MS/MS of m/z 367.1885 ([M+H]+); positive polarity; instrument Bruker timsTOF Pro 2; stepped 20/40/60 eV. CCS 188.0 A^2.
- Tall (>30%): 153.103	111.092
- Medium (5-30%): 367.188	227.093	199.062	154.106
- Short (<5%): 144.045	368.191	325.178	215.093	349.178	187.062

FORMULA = C19H22N6O2
SMILES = CCn1c(=O)c2ccccc2n2c(CN3C4CCC3CC(=O)NC4)nnc12
